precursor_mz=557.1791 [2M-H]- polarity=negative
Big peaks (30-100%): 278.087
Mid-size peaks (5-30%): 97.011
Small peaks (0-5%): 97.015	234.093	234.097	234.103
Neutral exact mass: 279.0929. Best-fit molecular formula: C14H17NO3S. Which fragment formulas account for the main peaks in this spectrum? 278.087 C14H16NO3S-, 97.011 C5H5S-. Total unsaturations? 7. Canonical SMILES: Cc1cscc1C(=O)N1CC2CCC1C(C(=O)O)C2. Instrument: Bruker timsTOF Pro 2. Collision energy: 20/40/60 eV combined. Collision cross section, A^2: 225.2.
